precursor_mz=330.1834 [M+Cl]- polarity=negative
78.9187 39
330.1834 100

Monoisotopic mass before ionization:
295.2147
Deduce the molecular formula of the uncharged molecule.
C17H29NO3
Instrument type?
Orbitrap ID-X
CE:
merged NCE 15/20/60
